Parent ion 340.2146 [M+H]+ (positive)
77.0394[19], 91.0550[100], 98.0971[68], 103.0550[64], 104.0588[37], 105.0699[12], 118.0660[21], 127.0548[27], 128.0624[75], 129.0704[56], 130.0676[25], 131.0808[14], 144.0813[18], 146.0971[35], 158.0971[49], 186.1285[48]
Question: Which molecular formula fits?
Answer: C19H25N5O
Question: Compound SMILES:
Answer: c1ccc(C(C(=O)NC2CC2)N2CCC(Cn3ccnn3)CC2)cc1
Question: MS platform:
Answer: Bruker timsTOF Pro 2
Question: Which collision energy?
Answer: 60 eV
Question: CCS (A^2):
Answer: 186.1
